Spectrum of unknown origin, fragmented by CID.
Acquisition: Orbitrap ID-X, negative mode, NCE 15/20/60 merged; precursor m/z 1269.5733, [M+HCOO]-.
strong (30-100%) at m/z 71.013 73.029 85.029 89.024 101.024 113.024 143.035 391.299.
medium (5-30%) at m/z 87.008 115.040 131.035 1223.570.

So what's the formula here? C57H92O28
What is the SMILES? CC1OC(OC2C(OC(=O)C34CCC(C)(C)CC3C3=CCC5C6(C)CC(O)C(OC7OC(CO)C(O)C(O)C7O)C(CO)(CO)C6CCC5(C)C3(C)CC4O)OCC(O)C2O)C(O)C(O)C1OC1OCC(O)C(OC2OCC(O)(CO)C2O)C1O
State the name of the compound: Platycodin D
